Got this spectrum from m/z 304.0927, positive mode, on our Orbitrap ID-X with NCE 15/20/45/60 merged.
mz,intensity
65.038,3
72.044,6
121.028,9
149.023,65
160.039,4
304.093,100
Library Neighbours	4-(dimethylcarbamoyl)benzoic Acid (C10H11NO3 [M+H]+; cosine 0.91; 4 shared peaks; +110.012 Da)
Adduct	[M+H]+
Candidate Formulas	C14H13N3O5 (-0.3 ppm), C17H18ClNS (+1.9 ppm), C9H22ClN3O2S2 (+4.0 ppm); 22 CHNOPSFCl formulas within 5 ppm
Formula	C14H13N3O5
Fragments	149.023 C8H5O3+; 121.028 C7H5O2+
Smiles	COc1ncc(NC(=O)c2ccc3c(c2)OCO3)c(OC)n1
